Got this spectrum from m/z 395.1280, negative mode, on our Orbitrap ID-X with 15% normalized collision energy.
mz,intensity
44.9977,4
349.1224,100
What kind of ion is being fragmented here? [M+HCOO]-
Computed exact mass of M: 350.1300
Candidate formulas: C17H22N2O4S (-0.7 ppm), C12H23ClN6O2S (+1.8 ppm), C10H16F6N6O (+2.3 ppm), C12H25F3N2O2S2 (-3.3 ppm); 44 CHNOPSFCl formulas within 5 ppm
Suggest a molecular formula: C17H22N2O4S
Major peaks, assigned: 349.1224 C17H21N2O4S-
Elucidated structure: COc1ccc2[nH]cc(CC(=O)N3CCC(CS(C)(=O)=O)C3)c2c1
